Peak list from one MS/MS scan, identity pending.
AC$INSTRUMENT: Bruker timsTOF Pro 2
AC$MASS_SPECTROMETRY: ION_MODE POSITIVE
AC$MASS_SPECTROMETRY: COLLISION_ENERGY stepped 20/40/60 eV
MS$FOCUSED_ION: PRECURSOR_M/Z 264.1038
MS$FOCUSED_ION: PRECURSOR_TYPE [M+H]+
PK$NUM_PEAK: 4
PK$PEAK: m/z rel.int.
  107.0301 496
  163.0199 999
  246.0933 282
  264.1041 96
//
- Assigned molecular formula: C14H14FNO3
- Which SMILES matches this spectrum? CC1(O)CCN(C(=O)c2cc3cc(F)ccc3o2)C1
